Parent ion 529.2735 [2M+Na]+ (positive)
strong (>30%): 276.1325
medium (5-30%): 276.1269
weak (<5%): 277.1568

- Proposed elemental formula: C12H19N3O3
- formula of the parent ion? C24H38N6NaO6+
- Main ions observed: 276.1325 C12H19N3NaO3+
- Which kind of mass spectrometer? Bruker timsTOF Pro 2
- Which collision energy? 20 eV
- Collision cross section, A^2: 223.1
